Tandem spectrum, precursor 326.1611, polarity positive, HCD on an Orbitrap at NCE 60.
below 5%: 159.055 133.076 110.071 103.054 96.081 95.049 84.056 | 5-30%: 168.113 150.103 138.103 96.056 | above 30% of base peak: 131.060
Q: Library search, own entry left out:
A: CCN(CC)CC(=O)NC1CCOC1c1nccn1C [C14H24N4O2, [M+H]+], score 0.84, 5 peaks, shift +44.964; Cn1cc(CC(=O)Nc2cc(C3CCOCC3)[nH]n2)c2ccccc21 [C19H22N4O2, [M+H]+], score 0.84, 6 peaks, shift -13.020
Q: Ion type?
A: [M+H]+
Q: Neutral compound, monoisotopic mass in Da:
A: 325.1539
Q: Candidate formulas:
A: C17H19N5O2 (-0.2 ppm), C9H20F5N5O2 (+0.3 ppm), C9H23N7O4S (+1.8 ppm), C12H19F4N5O (+3.8 ppm), C16H23NO6 (+4.0 ppm); 15 CHNOPSFCl formulas within 5 ppm
Q: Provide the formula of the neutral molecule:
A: C17H19N5O2
Q: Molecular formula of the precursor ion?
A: C17H20N5O2+
Q: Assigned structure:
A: O=C(Cc1ccc2cn[nH]c2c1)Nc1cc(C2CCOCC2)[nH]n1
Q: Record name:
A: 2-(1H-indazol-6-yl)-N-[5-(oxan-4-yl)-1H-pyrazol-3-yl]acetamide
